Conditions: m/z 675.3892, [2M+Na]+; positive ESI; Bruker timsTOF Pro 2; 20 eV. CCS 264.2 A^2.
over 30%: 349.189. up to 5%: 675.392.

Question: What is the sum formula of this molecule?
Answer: C20H26N2O2
